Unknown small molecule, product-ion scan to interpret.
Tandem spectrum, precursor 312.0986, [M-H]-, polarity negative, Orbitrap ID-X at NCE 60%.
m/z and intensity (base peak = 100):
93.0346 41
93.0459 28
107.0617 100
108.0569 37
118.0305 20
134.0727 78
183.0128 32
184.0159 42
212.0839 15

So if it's [M-H]-, the molecule itself is 312.0986 + 1.0073 = 313.1059 Da.
Mass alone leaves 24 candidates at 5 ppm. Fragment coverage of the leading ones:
C14H17F2N3OS -0.5 ppm, 92%
C16H15N3O4 -1.2 ppm, 92%
C9H12FN9O3 +3.7 ppm, 92%
C13H16FN3O5 -4.9 ppm, 92%
Rather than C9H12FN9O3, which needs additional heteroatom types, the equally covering C16H15N3O4 is selected (-1.2 ppm, RDBE 11).
Key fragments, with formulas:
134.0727 C7H8N3-, loss of C9H6O4
118.0305 C7H4NO-, loss of C9H10N2O3
108.0569 C5H6N3-, loss of C11H8O4
93.0459 C5H5N2-, loss of C11H9NO4
93.0346 C6H5O-, loss of C10H9N3O3
Product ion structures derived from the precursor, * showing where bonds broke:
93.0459 *c1cc(C)ncn1
93.0346 *Oc1ccccc1*
Correct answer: Cc1cc(C(=O)N2CCOc3ccccc3C2C(=O)O)ncn1 with formula C16H15N3O4
